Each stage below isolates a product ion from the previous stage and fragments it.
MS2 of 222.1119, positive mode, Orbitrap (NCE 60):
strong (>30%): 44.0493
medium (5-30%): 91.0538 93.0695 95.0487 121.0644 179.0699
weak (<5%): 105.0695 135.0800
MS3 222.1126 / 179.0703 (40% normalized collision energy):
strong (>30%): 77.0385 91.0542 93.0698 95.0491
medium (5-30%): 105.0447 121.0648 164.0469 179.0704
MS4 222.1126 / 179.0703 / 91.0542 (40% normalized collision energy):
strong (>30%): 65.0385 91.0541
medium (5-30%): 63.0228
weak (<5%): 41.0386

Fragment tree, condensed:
C12H16NO3+, minus C2H5N gives C10H11O3+, minus C3H4O3 gives C7H7+
- State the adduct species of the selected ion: [M+H]+
- What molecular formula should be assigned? C12H15NO3
- Class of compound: Organoheterocyclic compounds / Tetrahydroisoquinolines
- Classification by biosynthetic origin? Alkaloids > Tyrosine alkaloids
- Proposed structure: COc1c2c(cc3c1OCO3)CCN(C)C2
- What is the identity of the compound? Hydrocotarnine
- What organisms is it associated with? Corydalis ophiocarpa, Corydalis ochotensis, Corydalis heterocarpa
